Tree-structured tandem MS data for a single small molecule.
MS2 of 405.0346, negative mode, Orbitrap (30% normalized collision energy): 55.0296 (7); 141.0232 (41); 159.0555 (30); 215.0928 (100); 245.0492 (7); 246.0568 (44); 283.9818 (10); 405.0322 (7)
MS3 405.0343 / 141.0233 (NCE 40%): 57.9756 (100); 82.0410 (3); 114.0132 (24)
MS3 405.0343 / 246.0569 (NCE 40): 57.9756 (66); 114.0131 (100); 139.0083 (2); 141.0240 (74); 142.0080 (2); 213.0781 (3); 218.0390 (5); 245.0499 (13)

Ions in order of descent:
C18H15Cl2N4OS-, minus C14H10Cl2O gives C4H5N4S-
ADDUCT	[M-H]-
FORMULA	C18H16Cl2N4OS
SMILES	Cn1c(CNC(=O)c2ccccc2)nnc1SCc1ccc(Cl)c(Cl)c1
